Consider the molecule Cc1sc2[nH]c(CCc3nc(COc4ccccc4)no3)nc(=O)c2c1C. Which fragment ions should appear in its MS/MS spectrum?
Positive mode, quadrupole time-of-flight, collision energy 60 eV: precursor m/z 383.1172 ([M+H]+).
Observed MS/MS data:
77.039: 448 C6H5+ | 79.055: 48 C6H7+ |
92.050: 106 | 93.057: 60 |
94.065: 61 | 99.027: 104 |
104.050: 94 | 120.045: 46 |
126.038: 438 | 127.022: 54 |
132.046: 148 | 138.038: 77 |
151.033: 61 C7H7N2S+ | 154.033: 642 |
163.033: 84 C8H7N2S+ | 164.053: 119 |
166.033: 999 | 189.050: 263 C10H9N2S+ |
193.044: 272 C9H9N2OS+ | 207.060: 706 C10H11N2OS+
